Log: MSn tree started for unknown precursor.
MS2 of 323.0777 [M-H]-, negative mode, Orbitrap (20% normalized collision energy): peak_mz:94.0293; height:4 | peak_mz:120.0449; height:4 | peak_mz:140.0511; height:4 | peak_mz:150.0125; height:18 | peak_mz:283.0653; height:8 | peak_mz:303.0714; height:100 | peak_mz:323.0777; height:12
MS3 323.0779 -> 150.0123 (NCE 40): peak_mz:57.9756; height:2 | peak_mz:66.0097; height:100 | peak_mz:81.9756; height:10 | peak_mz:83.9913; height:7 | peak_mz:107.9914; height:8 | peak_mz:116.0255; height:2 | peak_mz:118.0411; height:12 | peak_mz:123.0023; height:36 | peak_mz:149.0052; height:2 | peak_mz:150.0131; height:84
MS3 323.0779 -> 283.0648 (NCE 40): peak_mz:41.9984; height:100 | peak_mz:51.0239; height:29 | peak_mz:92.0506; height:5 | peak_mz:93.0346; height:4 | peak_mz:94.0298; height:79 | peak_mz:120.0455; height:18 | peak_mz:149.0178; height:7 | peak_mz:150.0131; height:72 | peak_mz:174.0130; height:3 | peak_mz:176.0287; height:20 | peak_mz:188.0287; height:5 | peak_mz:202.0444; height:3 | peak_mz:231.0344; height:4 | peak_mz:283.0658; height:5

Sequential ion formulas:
C14H13F2N4OS- -(C8H9F2NO)-> C6H4N3S-
C14H13F2N4OS- -(F2H2)-> C14H11N4OS-
FORMULA	C14H14F2N4OS
SMILES	O=C(NC1CN(c2ncnc3ccsc23)C1)C1CC(F)(F)C1
